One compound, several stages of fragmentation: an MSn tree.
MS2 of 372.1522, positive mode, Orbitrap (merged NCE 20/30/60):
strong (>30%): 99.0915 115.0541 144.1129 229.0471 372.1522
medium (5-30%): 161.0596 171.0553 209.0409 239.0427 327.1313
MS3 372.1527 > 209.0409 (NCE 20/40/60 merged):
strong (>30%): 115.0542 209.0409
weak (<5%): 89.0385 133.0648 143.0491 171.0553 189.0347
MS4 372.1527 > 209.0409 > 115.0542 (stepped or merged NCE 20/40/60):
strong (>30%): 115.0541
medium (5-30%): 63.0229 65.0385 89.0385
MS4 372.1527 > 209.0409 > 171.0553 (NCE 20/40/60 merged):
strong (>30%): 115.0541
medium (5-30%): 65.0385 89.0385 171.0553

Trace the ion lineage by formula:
C17H21F3N3O3+ -(C6H14FN3O)-> C11H7F2O2+ -(C2F2O2)-> C9H7+
Q: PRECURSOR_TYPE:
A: [M+H]+
Q: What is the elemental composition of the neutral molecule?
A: C17H20F3N3O3
Q: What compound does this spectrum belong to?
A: 2-{4-[(1R,2R)-2-[4-(trifluoromethoxy)phenyl]cyclopropanecarbonyl]piperazin-1-yl}acetamide
Q: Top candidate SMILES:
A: NC(=O)CN1CCN(C(=O)C2CC2c2ccc(OC(F)(F)F)cc2)CC1
